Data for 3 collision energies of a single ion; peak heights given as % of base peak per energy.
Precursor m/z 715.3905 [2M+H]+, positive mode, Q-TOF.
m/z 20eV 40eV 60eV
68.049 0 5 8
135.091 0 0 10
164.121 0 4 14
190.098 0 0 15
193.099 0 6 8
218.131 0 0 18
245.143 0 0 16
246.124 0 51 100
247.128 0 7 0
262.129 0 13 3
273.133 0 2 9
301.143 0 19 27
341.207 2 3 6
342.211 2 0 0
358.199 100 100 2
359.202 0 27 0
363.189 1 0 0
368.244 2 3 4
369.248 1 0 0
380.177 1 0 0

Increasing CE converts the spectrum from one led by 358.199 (C17H24N7O2+) to one led by 246.124 (C13H16N3O2+).
Peak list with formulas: 358.199 C17H24N7O2+, 262.129 C12H16N5O2+, 246.124 C13H16N3O2+, 190.098 C10H12N3O+
Which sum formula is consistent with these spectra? C17H23N7O2
Tentative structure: c1(C2C(C(=O)NCc3cnnn3C)CC(=O)N2C2CC2)cnn(C)c1C
